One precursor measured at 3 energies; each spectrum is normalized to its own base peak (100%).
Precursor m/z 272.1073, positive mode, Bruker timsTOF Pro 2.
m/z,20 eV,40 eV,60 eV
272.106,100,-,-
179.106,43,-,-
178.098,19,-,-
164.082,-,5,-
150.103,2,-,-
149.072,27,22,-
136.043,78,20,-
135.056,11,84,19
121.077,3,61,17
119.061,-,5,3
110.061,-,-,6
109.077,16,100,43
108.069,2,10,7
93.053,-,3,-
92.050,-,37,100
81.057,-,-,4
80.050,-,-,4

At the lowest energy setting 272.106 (C11H18N3O3S+) is the base peak; at the highest, 92.050 (C6H6N+) is.
ADDUCT	[M+H]+
FRAGMENTS	178.098 C9H12N3O+, 149.072 C8H9N2O+, 136.043 C4H10NO2S+, 135.056 C7H7N2O+, 121.077 C7H9N2+, 109.077 C6H9N2+, 108.069 C6H8N2+, 92.050 C6H6N+
FORMULA	C11H17N3O3S
SMILES	N(C(=O)CN(C)S(=O)(=O)CC)c1ccc(C)cn1
